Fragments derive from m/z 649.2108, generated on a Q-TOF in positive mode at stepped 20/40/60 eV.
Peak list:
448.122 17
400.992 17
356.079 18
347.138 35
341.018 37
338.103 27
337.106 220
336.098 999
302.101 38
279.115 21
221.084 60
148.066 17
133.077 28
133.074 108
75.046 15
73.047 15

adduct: [2M+Na]+
formula: C13H19N3O4S
fragments: 336.098 C13H19N3NaO4S+, 133.074 C6H10N2Na+
groups: carboxylic acid, sulfonamide, pyrrolidine, imidazole
smiles: c1[nH]c(C(C)C)nc1S(=O)(=O)N1CC2(C)CC1(C(=O)O)C2
